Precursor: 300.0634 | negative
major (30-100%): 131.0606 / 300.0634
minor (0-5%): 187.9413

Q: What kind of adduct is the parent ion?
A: [M-H]-
Q: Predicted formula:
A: C15H15N3S2
Q: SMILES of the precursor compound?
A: c1(Nc2nc(-c3sc(C)nc3C)cs2)ccc(C)cc1
Q: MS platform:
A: Orbitrap ID-X
Q: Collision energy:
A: NCE 20/45/60 merged
